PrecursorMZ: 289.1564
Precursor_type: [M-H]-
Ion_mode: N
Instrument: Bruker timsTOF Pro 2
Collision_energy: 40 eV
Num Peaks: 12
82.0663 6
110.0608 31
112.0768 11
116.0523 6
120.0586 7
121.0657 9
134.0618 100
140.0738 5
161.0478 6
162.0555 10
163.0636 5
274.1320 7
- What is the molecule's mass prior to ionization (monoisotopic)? 290.1630
- Precursor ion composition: C16H21N2O3-
- Fragment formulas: 274.1320 C15H18N2O3-, 162.0555 C9H8NO2-, 134.0618 C8H8NO-, 121.0657 C8H9O-, 120.0586 C8H8O-, 116.0523 C8H6N-, 112.0768 C6H10NO-, 110.0608 C6H8NO-
- Any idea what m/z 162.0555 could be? C9H8NO2-
- Neutral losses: CH3 (a methyl radical) to 274.1320
- What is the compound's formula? C16H22N2O3
- Total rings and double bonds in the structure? 7
- Notes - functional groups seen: amide; lactam; methoxy; benzene ring
- Identify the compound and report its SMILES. COc1cc(C)cc(CNC(=O)C2CC(C)CC(=O)N2)c1
